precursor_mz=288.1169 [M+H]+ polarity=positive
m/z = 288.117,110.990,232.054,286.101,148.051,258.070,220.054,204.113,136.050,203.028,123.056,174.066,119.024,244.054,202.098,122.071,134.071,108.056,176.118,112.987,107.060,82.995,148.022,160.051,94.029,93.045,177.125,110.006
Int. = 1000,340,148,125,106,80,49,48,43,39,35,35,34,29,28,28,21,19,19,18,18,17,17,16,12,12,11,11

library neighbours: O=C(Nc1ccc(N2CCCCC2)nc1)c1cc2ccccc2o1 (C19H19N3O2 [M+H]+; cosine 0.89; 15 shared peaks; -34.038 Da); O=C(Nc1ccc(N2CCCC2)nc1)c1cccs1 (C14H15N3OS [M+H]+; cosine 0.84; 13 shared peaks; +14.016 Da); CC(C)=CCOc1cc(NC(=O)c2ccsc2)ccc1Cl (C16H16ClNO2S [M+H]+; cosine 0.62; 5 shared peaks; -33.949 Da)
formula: C15H17N3OS
precursor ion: C15H18N3OS+
smiles: O=C(Nc1ccc(N2CCCCC2)nc1)c1cccs1
instrument: Bruker timsTOF Pro 2
collision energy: 20/40/60 eV combined
ccs: 171.4
